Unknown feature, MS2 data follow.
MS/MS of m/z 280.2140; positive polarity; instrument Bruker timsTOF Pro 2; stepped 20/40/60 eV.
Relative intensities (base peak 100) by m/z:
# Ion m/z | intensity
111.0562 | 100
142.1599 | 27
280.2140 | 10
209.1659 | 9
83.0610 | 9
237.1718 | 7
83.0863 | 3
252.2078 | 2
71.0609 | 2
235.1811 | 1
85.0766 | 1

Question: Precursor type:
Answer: [M+H]+
Question: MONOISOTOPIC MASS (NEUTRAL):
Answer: 279.2059
Question: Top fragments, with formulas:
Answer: 237.1718 C12H21N4O+, 142.1599 C9H20N+, 83.0863 C6H11+
Question: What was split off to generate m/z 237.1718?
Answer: C2H5N
Question: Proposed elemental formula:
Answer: C14H25N5O
Question: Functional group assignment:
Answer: amide, primary amine
Question: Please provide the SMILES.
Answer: NCCn1cc(C(=O)NCCCC2CCCCC2)nn1
Question: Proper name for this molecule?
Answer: 1-(2-aminoethyl)-N-(3-cyclohexylpropyl)-1H-1,2,3-triazole-4-carboxamide
